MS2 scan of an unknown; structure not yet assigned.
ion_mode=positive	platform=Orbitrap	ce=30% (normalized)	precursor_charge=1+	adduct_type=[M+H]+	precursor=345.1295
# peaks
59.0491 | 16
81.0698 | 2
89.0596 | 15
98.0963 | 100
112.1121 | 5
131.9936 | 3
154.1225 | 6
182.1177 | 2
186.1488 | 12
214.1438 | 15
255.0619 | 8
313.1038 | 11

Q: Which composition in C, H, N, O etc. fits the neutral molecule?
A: C15H24N2O3S2
Q: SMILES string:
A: COCC(OC)C(=O)N1CCC(CSc2nc(C)cs2)CC1
